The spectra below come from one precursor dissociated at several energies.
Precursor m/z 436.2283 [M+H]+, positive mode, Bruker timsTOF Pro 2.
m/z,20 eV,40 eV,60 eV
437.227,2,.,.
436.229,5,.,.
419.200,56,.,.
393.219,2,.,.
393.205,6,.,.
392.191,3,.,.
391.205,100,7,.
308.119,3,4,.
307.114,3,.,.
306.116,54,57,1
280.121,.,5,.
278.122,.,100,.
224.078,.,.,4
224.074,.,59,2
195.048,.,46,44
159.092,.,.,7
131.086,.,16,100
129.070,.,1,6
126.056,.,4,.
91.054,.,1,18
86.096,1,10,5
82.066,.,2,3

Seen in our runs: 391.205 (C21H31N2O3S+) tops the low-energy scan, 131.086 (C10H11+) tops the high-energy scan.
- Assigned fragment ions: 419.200 C22H31N2O4S+, 391.205 C21H31N2O3S+, 306.116 C16H20NO3S+, 278.122 C15H20NO2S+, 224.074 C11H14NO2S+, 195.048 C10H11O2S+, 131.086 C10H11+, 91.054 C7H7+
- Provide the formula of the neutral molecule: C22H33N3O4S
- Structure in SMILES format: CC(C)(C)C(NC(=O)C1CCN(S(=O)(=O)c2ccc3c(c2)CCCC3)CC1)C(N)=O
